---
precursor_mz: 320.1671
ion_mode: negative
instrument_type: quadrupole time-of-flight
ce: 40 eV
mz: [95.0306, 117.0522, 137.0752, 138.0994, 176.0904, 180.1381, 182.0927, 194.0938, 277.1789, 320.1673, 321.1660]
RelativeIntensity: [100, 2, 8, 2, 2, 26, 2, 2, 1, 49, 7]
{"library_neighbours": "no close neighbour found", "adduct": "[M-H]-", "neutral_mass": "321.1740", "candidate_formulas": "C18H24FNO3 (+1.1 ppm), C12H25FN5O2P (+4.3 ppm), C15H28FNO3S (-9.4 ppm); 22 CHNOPSFCl formulas within 10 ppm", "formula": "C18H24FNO3", "smiles": "c1(F)ccc(C(C)(C)C(=O)N2CCCC(CCC(=O)O)C2)cc1"}
